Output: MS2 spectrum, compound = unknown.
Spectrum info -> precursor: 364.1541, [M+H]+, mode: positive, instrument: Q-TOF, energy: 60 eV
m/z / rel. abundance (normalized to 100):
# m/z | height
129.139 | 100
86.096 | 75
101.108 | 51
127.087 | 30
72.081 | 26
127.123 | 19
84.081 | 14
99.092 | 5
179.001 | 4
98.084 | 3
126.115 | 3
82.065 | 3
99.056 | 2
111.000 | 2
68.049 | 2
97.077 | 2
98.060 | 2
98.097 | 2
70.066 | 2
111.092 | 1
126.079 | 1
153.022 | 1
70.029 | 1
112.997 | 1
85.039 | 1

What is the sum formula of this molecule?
C17H22ClN5O2
What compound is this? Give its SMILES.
CCN1CCCN(C(=O)NCc2nc(-c3cccc(Cl)c3)no2)CC1
